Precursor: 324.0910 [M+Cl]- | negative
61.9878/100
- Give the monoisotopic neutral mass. 289.1215
- Candidate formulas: C18H15N3O (+0.3 ppm), C7H20FN5O4S (-1.4 ppm), C8H13F2N9O (+1.7 ppm), C10H19N5O3S (+2.6 ppm), C8H21FN3O5P (+4.5 ppm); 13 CHNOPSFCl formulas within 5 ppm
- Formula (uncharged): C18H15N3O
- MS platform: Orbitrap ID-X
- Which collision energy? NCE 60%
